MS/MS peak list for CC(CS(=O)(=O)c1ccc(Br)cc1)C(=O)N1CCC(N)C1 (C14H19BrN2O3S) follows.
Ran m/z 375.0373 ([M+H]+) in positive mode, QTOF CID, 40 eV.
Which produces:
70.0660 3 C4H8N+
87.0932 2 C4H11N2+
137.1083 3 C8H13N2+
155.1190 16 C8H15N2O+
174.9227 6 C5H4BrS+
202.9170 100 C6H4BrOS+
